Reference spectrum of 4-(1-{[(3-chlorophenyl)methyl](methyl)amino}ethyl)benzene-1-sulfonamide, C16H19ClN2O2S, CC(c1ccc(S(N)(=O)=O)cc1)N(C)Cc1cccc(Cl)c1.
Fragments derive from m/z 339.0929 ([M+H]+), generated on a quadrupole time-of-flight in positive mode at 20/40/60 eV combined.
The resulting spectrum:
big peaks, above 30% of base peak:
120.081 [C8H10N+], 125.016 [C7H6Cl+], 156.058 [C8H11ClN+], 184.044 [C8H10NO2S+]
mid-size peaks, 5-30%:
103.055 [C8H7+], 104.062 [C8H8+], 121.065, 339.093 [C16H20ClN2O2S+]
Ion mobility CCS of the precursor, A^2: 183.9
